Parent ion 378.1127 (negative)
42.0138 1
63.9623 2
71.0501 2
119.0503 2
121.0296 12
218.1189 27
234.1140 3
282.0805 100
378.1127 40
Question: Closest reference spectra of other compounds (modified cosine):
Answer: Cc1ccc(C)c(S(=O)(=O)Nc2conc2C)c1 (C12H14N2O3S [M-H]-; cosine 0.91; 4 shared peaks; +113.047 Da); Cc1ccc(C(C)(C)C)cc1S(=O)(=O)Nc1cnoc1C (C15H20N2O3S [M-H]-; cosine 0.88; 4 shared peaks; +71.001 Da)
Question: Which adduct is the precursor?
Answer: [M-H]-
Question: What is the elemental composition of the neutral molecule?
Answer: C17H21N3O5S
Question: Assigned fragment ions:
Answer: 282.0805 C13H16NO4S-, 218.1189 C13H16NO2-
Question: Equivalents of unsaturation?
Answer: 9
Question: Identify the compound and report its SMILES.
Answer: O1CCN(C(=O)c2cccc(S(=O)(=O)Nc3cc(C)on3)c2)CC(C)C1
Question: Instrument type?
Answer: Orbitrap ID-X
Question: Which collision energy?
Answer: merged NCE 20/30/60
